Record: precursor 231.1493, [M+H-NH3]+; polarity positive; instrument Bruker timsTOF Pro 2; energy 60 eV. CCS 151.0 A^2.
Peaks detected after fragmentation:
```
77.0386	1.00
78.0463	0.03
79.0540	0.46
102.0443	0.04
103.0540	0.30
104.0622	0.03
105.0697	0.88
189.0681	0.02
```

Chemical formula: C14H21N3O. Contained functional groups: secondary amine, urea, benzene ring, piperidine. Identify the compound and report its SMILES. Cc1ccccc1CNC1CCN(C(N)=O)CC1.
